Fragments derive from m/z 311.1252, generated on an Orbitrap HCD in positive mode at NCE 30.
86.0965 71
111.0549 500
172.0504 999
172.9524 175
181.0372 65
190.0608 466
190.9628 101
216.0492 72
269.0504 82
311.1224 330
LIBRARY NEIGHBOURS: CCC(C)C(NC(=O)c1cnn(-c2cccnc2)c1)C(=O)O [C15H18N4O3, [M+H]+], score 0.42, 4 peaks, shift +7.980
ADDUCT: [M+H]+
CANDIDATE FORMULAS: C15H14N6O2 (+0.3 ppm), C9H20Cl2N8 (-2.8 ppm), C14H18N2O6 (+4.6 ppm); 25 CHNOPSFCl formulas within 5 ppm
FORMULA: C15H14N6O2
SMILES: Cc1noc(C2CN(C(=O)c3cnn(-c4ccccc4)n3)C2)n1
